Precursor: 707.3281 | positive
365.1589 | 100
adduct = [2M+Na]+
formula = C18H22N4O3
fragments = 365.1589 C18H22N4NaO3+
rdbe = 10
instrument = Bruker timsTOF Pro 2
collision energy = 40 eV
ccs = 260.5
